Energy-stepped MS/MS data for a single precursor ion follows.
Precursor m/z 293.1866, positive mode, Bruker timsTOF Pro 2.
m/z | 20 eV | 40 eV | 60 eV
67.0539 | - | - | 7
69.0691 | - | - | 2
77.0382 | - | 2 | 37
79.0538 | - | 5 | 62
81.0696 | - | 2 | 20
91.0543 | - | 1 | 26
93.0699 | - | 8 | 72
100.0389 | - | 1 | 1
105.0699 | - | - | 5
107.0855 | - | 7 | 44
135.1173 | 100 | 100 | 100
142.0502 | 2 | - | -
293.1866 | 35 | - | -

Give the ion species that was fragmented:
[M+H]+
Main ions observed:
135.1173 C10H15+, 107.0855 C8H11+, 93.0699 C7H9+, 81.0696 C6H9+, 79.0538 C6H7+
What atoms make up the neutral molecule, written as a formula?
C16H24N2O3
Can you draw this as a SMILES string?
O=C(CCN1CCOC1=O)NC12CC3CC(CC(C3)C1)C2
